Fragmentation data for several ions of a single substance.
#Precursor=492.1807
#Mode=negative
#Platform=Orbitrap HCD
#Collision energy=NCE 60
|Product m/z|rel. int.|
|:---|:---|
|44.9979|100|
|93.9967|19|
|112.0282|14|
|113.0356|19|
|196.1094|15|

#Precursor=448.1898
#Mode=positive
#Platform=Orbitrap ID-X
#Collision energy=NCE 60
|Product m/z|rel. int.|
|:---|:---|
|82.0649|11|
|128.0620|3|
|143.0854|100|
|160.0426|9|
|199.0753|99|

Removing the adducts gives 447.1825 from 492.1807 as [M+HCOO]-; 447.1825 from 448.1898 as [M+H]+.
- Top-ranked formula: C22H29N3O5S
- Which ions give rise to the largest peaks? from the [M+H]+ precursor, 199.0753 C13H11O2+; 160.0426 C6H10NO2S+; 143.0854 C11H11+; 82.0649 C5H8N+
- Output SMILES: CCc1ccc(-c2ccc(C(=O)N(CC(=O)NC)CC3CCN(S(C)(=O)=O)C3)o2)cc1
